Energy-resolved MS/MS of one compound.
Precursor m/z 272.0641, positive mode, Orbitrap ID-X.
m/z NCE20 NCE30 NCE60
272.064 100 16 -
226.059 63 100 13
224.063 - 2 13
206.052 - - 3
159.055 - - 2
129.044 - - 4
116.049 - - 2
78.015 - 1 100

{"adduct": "[M+H]+", "fragments": "226.059 C10H7F3N3+, 224.063 C10H8F2N3O+", "formula": "C11H8F3N3O2", "smiles": "O=C(O)CNc1nc(C(F)(F)F)nc2ccccc12"}
